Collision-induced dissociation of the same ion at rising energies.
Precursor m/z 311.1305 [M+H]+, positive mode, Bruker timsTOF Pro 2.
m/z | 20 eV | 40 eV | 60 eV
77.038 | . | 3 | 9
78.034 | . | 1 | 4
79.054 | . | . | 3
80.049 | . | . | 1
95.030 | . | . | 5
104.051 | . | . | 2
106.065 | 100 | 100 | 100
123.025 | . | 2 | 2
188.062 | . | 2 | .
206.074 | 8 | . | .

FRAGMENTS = 106.065 C7H8N+
FORMULA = C17H15FN4O
SMILES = O=C(Nc1ccn(CCc2ccncc2)n1)c1ccc(F)cc1
NAME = 4-fluoro-N-{1-[2-(pyridin-4-yl)ethyl]-1H-pyrazol-3-yl}benzamide
